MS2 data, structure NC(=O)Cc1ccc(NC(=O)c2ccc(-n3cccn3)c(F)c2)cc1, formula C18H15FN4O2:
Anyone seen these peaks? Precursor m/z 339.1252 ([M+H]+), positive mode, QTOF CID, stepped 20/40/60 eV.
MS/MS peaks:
**above 30% of base peak** 189.0466	294.1036
**5-30%** 133.0451	134.0405	161.0514	322.0983	339.1248
**below 5%** 107.0298	108.0258	135.0371	141.0452
Ion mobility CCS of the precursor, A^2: 170.3
